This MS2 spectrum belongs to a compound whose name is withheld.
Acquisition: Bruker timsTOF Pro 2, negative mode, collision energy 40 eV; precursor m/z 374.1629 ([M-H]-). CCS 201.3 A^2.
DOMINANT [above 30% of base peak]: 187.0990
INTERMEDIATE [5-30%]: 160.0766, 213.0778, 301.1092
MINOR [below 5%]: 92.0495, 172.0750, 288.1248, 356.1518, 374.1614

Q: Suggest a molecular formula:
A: C21H21N5O2
Q: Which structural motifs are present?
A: amide, benzene ring
Q: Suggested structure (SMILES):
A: CCc1n[nH]c(-c2ccccc2NC(=O)c2ccc(NC(=O)C3CC3)cc2)n1
